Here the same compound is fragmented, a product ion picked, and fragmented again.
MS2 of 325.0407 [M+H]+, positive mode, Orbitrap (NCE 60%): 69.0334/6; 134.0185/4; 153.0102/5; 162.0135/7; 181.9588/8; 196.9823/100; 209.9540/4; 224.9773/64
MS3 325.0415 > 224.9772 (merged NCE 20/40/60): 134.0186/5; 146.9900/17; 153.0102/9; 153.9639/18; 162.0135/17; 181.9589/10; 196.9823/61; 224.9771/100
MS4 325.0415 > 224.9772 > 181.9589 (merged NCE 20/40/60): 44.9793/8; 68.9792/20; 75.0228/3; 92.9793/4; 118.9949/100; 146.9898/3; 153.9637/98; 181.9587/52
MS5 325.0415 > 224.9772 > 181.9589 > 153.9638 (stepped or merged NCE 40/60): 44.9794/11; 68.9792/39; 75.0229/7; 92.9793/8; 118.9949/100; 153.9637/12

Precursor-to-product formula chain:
C14H14ClN2O3S+ -(C4H8N2O)-> C10H6ClO2S+ -(C2H3O)-> C8H3ClOS+ -(CO)-> C7H3ClS+
FORMULA	C14H13ClN2O3S
CLASS	Organoheterocyclic compounds > Benzothiophenes > 1-benzothiophenes
SMILES	COc1ccc2c(Cl)c(C(=O)NNC(=O)C3CC3)sc2c1
